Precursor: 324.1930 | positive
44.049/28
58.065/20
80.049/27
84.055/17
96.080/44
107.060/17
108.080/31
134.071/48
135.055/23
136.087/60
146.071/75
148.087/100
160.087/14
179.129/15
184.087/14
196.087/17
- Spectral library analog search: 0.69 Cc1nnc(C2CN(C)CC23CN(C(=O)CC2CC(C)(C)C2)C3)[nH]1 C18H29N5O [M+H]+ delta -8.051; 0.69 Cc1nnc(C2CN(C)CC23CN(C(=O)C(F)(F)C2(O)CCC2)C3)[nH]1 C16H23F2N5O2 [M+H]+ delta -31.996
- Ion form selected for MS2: [M+H]+
- Which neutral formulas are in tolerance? C9H22F5N7 (+0.1 ppm), C17H21N7 (-0.4 ppm), C9H25N9O2S (+1.6 ppm), C15H30ClNO4 (-1.9 ppm), C14H22FN7O (-3.9 ppm); 13 CHNOPSFCl formulas within 5 ppm
- Which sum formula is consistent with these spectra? C17H21N7
- Precursor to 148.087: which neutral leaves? C9H12N4
- Canonical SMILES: Cc1nc(C2CN(C)CC23CN(c2ccc(C#N)c(C)n2)C3)n[nH]1
- MS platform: Orbitrap ID-X
- Which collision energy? 60% (normalized)
